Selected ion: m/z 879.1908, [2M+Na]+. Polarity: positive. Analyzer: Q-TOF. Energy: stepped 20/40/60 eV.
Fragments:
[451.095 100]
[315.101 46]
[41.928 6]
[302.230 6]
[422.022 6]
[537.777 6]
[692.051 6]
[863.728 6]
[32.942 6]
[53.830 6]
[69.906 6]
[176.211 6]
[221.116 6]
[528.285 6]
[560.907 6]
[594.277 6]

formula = C19H19F3N2O4S
groups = amide, sulfone, phenol, aniline nitrogen, benzene ring, piperidine, trifluoromethyl
smiles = O=C(Nc1ccc(O)cc1)C1CCN(c2ccccc2S(=O)(=O)C(F)(F)F)CC1
